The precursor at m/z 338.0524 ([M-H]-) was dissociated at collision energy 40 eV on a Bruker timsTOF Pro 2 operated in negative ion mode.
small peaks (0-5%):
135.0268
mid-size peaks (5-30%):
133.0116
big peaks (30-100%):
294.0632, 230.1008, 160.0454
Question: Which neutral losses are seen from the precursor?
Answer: CO2 (carbon dioxide) to 294.0632
Question: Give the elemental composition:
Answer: C15H17NO4S2
Question: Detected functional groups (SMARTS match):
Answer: carboxylic acid; sulfonamide; benzene ring; piperidine; thiophene
Question: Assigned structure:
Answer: O=C(O)CC1CCCCN1S(=O)(=O)c1csc2ccccc12
